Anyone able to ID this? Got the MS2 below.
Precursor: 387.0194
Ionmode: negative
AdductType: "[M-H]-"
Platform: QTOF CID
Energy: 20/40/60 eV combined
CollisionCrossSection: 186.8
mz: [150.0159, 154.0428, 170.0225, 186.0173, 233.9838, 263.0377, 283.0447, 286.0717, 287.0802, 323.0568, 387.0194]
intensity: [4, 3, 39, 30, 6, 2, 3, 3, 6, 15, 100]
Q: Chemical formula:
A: C16H12ClF3N2O2S
Q: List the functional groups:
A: aniline nitrogen; nitrile; sulfonamide; benzene ring; trifluoromethyl; aryl chloride
Q: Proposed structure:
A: Cc1cc(C)c(NS(=O)(=O)c2ccc(C#N)c(C(F)(F)F)c2)c(Cl)c1
